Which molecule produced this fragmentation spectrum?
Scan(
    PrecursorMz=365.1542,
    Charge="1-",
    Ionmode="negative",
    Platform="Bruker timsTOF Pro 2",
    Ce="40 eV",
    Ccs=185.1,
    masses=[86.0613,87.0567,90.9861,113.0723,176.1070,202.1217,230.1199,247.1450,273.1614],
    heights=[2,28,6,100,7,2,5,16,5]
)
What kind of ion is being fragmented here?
[M-H]-
Deduce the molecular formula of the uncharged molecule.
C18H26N2O4S
SMILES:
Cc1ccc(CCC(=O)NC(C)C(=O)N2CCS(=O)(=O)CC2)c(C)c1
